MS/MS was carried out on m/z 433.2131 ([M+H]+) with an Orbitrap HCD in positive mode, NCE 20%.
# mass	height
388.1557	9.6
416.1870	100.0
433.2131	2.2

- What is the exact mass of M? 432.2062
- Which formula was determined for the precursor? C27H25N6+
- Fragment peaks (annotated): 416.1870 C27H22N5+; 388.1557 C25H18N5+
- Which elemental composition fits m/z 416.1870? C27H22N5+
- NEUTRAL_LOSSES: H3N (ammonia) to 416.1870
- Formula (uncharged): C27H24N6
- RDBE: 19
- Which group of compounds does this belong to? Organoheterocyclic compounds > Pyridines and derivatives > Phenylpyridines
- Functional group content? primary amine, benzene ring, pyridine, imidazole
- 2D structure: Nc1ncccc1-c1nc2ccc(-c3ccccc3)nc2n1-c1ccc(C2(N)CCC2)cc1
- What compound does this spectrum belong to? miransertib
